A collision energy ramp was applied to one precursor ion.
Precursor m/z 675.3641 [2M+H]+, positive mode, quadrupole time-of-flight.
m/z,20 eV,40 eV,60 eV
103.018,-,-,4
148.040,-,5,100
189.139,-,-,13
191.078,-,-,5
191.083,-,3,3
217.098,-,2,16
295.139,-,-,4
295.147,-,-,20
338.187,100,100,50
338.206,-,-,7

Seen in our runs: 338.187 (C20H24N3O2+) tops the low-energy scan, 148.040 (C8H6NO2+) tops the high-energy scan.
Write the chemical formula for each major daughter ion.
338.187 C20H24N3O2+, 217.098 C12H13N2O2+, 189.139 C12H17N2+, 148.040 C8H6NO2+
Elemental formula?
C20H23N3O2
2D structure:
Cc1cccc(N2CCN(C(=O)c3ccc(C(N)=O)cc3)CC2)c1C
